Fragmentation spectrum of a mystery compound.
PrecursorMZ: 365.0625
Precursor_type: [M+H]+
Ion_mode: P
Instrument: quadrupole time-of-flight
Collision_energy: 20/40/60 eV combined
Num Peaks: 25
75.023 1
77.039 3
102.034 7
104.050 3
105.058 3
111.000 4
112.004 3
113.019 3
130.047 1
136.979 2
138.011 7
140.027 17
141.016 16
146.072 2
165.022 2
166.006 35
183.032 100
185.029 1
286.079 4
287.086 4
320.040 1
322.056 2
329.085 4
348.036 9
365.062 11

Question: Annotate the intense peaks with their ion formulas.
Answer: 348.036 C16H9ClF2N3O2+, 329.085 C16H11F2N4O2+, 287.086 C15H11F2N3O+, 183.032 C8H8ClN2O+, 166.006 C8H5ClNO+
Question: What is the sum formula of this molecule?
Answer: C16H11ClF2N4O2
Question: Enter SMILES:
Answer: NC(=O)c1ccc(NCc2noc(-c3ccc(F)cc3F)n2)cc1Cl
